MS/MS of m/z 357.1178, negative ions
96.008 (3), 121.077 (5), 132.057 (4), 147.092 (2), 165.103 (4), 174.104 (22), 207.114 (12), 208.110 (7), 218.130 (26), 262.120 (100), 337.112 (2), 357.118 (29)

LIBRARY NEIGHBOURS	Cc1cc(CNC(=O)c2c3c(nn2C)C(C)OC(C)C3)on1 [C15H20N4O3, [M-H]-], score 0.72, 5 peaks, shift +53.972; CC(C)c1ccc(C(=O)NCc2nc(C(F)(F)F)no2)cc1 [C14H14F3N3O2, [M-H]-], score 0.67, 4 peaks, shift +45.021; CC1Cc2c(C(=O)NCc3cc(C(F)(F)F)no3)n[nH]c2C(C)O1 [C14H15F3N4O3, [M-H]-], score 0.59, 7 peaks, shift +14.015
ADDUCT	[M-H]-
CANDIDATE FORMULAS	C15H17F3N4O3 (-0.6 ppm), C10H20F2N6O4S (+4.5 ppm), C15H22F4O3S (+7.0 ppm), C10H24Cl2N8S (+8.1 ppm), C13H27O7PS (+10.0 ppm); 91 CHNOPSFCl formulas within 10 ppm
FORMULA	C15H17F3N4O3
FRAGMENTS	207.114 C11H15N2O2-; 174.104 C10H12N3-; 165.103 C9H13N2O-; 132.057 C7H6N3-; 121.077 C7H9N2-
SMILES	CC1Cc2c(nn(C)c2C(=O)NCc2cc(C(F)(F)F)no2)C(C)O1
INSTRUMENT	Bruker timsTOF Pro 2
COLLISION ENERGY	stepped 20/40/60 eV
CCS	191.2
